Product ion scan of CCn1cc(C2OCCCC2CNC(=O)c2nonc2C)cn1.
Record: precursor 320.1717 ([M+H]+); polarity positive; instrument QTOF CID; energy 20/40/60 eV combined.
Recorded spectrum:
# TALL [over 30%]
193.134 / 149.108 / 97.065
# MEDIUM [5 to 30%]
320.172 / 181.134 / 109.077 / 97.077 / 81.045
Ion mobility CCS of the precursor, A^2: 178.1
